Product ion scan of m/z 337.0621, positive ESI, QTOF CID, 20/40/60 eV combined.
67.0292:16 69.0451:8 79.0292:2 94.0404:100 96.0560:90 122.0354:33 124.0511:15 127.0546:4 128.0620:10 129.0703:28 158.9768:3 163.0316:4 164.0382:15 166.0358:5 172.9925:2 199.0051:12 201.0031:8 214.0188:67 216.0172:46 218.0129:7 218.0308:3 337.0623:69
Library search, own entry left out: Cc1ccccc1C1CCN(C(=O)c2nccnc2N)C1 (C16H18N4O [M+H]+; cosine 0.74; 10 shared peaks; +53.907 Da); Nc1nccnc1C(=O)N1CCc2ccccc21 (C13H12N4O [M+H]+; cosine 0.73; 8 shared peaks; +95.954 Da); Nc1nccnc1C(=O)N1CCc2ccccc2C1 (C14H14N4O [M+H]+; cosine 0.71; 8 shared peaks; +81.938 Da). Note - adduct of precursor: [M+H]+. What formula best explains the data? C15H14Cl2N4O. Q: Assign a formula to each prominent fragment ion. 214.0188 C10H10Cl2N+; 96.0560 C4H6N3+; 94.0404 C4H4N3+. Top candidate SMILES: CC1c2cc(Cl)c(Cl)cc2CCN1C(=O)c1nccnc1N.
